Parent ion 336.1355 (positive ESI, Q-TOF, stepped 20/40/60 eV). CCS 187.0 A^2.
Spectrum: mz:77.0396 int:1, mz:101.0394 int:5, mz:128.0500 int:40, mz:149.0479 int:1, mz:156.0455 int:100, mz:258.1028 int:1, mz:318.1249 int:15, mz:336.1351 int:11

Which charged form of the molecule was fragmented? [M+H]+
Elemental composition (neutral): C19H17N3O3
Deduced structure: COC(=O)N(C)c1ccc(NC(=O)c2cccc3cccnc23)cc1
